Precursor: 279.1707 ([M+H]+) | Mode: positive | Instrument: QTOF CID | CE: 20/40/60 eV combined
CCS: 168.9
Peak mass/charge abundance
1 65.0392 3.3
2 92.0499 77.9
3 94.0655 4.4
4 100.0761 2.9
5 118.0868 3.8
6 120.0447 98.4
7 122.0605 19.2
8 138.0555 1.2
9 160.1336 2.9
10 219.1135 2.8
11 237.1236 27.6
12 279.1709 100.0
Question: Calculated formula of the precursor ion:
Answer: C15H23N2O3+
Question: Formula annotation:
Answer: C15H22N2O3
Question: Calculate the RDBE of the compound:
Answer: 6
Question: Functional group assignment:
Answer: amide; pyridine; morpholine
Question: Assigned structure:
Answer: Cc1ncccc1C(=O)N1CCOC(COC(C)C)C1
